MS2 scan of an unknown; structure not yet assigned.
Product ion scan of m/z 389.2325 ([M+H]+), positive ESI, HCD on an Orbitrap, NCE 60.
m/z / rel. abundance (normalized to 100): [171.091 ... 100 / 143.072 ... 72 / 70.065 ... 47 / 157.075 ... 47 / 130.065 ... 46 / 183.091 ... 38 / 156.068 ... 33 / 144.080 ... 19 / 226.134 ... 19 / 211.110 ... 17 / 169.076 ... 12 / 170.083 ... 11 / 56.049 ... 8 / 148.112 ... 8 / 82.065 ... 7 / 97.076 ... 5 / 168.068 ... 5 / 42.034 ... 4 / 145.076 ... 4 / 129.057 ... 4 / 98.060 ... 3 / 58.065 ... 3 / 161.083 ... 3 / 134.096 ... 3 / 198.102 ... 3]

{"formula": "C24H28N4O", "smiles": "Cc1cc(C)c(NC(=O)CN2CCN(c3ccnc4ccccc34)CC2)c(C)c1"}
